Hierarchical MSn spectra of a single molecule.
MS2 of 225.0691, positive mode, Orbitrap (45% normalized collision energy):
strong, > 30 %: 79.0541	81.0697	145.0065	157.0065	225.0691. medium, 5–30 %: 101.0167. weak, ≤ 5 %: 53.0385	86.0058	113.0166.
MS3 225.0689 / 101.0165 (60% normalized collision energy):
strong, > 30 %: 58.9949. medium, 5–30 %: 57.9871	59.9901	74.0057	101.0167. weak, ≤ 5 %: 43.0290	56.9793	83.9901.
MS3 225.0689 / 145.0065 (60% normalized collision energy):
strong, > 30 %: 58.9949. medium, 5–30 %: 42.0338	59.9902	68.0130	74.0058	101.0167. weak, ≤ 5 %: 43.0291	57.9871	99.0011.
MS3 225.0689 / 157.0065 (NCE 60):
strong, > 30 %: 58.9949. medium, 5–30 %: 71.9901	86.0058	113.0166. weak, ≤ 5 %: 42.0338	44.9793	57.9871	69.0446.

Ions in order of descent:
C10H13N2O2S+, minus C7H8O2 gives C3H5N2S+
C10H13N2O2S+, minus C6H8 gives C4H5N2O2S+
C10H13N2O2S+, minus C5H8 gives C5H5N2O2S+
{"adduct": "[M+H]+", "formula": "C10H12N2O2S", "smiles": "c1nc(N2CC3CCC2C3)sc1C(=O)O"}
